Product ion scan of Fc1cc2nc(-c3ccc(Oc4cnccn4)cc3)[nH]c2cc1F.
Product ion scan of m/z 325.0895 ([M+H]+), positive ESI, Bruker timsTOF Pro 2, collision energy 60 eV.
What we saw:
m=101.021;h=100,m=128.031;h=87,m=142.053;h=25,m=217.059;h=25 <C12H7F2N2+>,m=218.065;h=20 <C12H8F2N2+>,m=228.050;h=33 <C13H6F2N2+>,m=229.058;h=95 <C13H7F2N2+>,m=230.065;h=73 <C13H8F2N2+>,m=242.066;h=45,m=243.073;h=24,m=255.061;h=25,m=256.069;h=38
CCS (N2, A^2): 177.6
